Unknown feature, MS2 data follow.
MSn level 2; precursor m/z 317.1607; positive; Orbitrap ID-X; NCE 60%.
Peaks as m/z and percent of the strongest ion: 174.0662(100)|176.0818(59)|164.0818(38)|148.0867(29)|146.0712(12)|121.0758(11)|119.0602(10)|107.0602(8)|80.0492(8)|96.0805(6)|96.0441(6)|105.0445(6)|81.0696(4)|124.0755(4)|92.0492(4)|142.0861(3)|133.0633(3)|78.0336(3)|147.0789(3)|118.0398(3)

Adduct [M+H]+ -> M = 317.1607 - 1.0073 = 316.1534 Da
A 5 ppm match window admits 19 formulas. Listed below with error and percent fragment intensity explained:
C16H20N4O3 -0.4 ppm, 100%
C10H21N8O2P +2.9 ppm, 100%
C9H17FN10O2 +4.5 ppm, 69%
Tie-break: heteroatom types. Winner C16H20N4O3 (-0.4 ppm, RDBE 9); runner-up C10H21N8O2P needs more element kinds.
Annotated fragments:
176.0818 C9H10N3O+, loss of C7H11NO2
174.0662 C9H8N3O+, loss of C7H13NO2
148.0867 C8H10N3+, loss of C8H11NO3
146.0712 C8H8N3+, loss of C8H13NO3
124.0755 C7H10NO+, loss of C9H11N3O2
96.0805 C6H10N+, loss of C10H11N3O3
96.0441 C5H6NO+, loss of C11H15N3O2
81.0696 C6H9+, loss of C10H12N4O3
80.0492 C5H6N+, loss of C11H15N3O3
For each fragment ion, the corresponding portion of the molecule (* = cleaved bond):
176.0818 *C(=O)c1cnc2c(c1)c(C)nn2C
174.0662 *C(=O)c1cnc2c(c1)c(C)nn2C
148.0867 *c1cnc2c(c1)c(C)nn2C
146.0712 *c1cnc2c(c1)c(C)nn2C
Pretty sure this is C1C(CC(=O)O)CCCN1C(=O)c1cnc2c(c1)c(C)nn2C - formula checks out as C16H20N4O3.
Isomers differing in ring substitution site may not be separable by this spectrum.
